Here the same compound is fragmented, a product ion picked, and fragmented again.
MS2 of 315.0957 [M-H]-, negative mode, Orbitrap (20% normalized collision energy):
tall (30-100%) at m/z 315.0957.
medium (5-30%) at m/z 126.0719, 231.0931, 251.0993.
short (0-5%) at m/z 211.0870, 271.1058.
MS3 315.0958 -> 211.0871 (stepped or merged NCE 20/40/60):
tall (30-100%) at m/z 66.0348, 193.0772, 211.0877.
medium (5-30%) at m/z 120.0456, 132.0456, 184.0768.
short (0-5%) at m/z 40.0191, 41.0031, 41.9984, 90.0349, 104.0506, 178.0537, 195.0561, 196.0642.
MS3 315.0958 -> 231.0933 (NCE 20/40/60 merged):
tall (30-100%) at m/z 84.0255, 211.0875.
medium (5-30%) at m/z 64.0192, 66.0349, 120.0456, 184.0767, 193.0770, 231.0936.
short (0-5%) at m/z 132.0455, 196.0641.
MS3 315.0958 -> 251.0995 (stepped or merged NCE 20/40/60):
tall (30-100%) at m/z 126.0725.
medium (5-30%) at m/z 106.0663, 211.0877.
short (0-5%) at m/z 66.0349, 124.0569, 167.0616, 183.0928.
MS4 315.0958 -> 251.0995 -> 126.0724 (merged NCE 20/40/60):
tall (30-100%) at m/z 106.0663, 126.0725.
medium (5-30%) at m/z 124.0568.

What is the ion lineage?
C14H14F3N2O3- -(CH3F3O2)-> C13H11N2O-
C14H14F3N2O3- -(CH2F2O2)-> C13H12FN2O-
C14H14F3N2O3- -(CHFO2)-> C13H13F2N2O- -(C6H4FNO)-> C7H9FN-
formula: C14H15F3N2O3
smiles: FC(F)(F)C1CCN(C(=O)c2ccnc(C(=O)O)c2)C1(C)C
